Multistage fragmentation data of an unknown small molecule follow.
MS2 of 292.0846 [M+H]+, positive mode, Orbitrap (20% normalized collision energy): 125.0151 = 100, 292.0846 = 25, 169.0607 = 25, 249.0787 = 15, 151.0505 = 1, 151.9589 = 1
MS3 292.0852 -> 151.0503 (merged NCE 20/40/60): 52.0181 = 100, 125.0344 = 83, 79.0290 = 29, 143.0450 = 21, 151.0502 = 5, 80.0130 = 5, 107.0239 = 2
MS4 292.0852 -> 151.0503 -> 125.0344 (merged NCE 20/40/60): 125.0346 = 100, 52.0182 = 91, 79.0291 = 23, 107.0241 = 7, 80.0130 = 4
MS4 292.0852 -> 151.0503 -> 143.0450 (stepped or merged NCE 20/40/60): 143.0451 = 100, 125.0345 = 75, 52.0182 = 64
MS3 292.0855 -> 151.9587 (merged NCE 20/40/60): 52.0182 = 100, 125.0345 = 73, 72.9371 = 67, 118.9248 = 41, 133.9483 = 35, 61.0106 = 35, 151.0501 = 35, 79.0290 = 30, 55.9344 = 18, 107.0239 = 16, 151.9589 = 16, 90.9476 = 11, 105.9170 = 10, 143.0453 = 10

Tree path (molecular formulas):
C14H15ClN3O2+ -(C7H8ClN)-> C7H7N2O2+ -(C2H2)-> C5H5N2O2+
What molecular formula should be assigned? C14H14ClN3O2. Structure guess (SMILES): C(NC(=O)c1cn2c(n1)COCC2)c1ccc(Cl)cc1.
